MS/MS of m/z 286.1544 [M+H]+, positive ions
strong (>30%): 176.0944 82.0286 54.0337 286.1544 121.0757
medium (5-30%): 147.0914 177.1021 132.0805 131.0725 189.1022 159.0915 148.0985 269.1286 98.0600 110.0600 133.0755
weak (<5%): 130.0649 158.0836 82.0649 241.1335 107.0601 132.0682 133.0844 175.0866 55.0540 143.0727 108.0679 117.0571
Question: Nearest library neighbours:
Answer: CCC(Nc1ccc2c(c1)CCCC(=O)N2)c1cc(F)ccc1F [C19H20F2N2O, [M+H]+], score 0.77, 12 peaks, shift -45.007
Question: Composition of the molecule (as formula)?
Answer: C16H19N3O2
Question: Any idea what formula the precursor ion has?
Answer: C16H20N3O2+
Question: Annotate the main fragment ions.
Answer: 177.1021 C10H13N2O+; 176.0944 C10H12N2O+; 147.0914 C9H11N2+; 132.0805 C9H10N+; 131.0725 C9H9N+; 121.0757 C7H9N2+; 82.0286 C4H4NO+; 54.0337 C3H4N+
Question: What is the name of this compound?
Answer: 7-{[(3-ethyl-1,2-oxazol-4-yl)methyl]amino}-2,3,4,5-tetrahydro-1H-1-benzazepin-2-one
Question: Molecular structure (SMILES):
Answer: CCc1nocc1CNc1ccc2c(c1)CCCC(=O)N2
Question: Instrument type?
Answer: Orbitrap ID-X
Question: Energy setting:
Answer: merged NCE 20/30/60
